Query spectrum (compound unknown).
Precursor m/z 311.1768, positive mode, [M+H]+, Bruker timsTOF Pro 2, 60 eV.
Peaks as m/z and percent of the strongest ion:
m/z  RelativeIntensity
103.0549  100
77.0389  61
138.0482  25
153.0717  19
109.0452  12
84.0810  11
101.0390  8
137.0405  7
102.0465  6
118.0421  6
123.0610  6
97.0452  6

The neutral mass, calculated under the [M+H]+ assumption, is 311.1768 - 1.0073 = 310.1695 Da.
25 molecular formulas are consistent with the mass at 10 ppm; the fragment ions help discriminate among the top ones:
C16H23FN2O3 +0.8 ppm, 100%
C19H22N2O2 +4.5 ppm, 91%
C14H20F2N6 -7.2 ppm, 88%
C12H19FN8O +9.5 ppm, 100%
Fragments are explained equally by C16H23FN2O3 and C12H19FN8O; identified formula C16H23FN2O3 (+0.8 ppm, RDBE 6).
Assign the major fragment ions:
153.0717 C9H10FO+, loss of C7H14N2O2
138.0482 C8H7FO+, loss of C8H17N2O2
109.0452 C7H6F+, loss of C9H18N2O3; fluorobenzyl
84.0810 C5H10N+, loss of C11H14FNO3; tetrahydropyridinium (piperidine type)
77.0389 C6H5+, loss of C10H19FN2O3; phenyl
Fragment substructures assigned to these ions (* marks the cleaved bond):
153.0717 *C(C)c1c(F)cccc1OC
84.0810 *C1CCN(*)CC1
Formula C16H23FN2O3 - structure COc1cccc(F)c1C(C)NC(=O)N1CCC(OC)CC1.
